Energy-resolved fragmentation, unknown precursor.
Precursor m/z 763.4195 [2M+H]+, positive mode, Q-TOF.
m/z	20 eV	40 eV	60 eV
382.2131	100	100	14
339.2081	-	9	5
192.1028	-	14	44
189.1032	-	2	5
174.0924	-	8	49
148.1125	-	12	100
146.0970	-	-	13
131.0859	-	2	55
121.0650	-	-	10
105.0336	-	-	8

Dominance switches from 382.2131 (C22H28N3O3+) to 148.1125 (C10H14N+) across the collision energy range.
FRAGMENTS: 382.2131 C22H28N3O3+, 192.1028 C11H14NO2+, 174.0924 C11H12NO+, 148.1125 C10H14N+, 146.0970 C10H12N+, 131.0859 C10H11+, 121.0650 C8H9O+
FORMULA: C22H27N3O3
SMILES: C1CN(C(=O)NCc2cccc(OCC(=O)NCC)c2)CC1c1ccccc1
